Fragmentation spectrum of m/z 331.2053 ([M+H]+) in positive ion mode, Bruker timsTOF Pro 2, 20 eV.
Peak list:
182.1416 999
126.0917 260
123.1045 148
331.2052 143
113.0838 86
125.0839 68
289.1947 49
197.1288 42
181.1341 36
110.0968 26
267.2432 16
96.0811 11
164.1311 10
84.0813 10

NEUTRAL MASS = 330.1977
PRECURSOR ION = C16H31N2O3S+
FRAGMENTS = 182.1416 C10H18N2O+, 126.0917 C7H12NO+, 125.0839 C7H11NO+, 123.1045 C8H13N+, 113.0838 C6H11NO+
FORMULA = C16H30N2O3S
SMILES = CC(=O)N(CC1CCCN1S(=O)(=O)CCC(C)(C)C)C1CC1
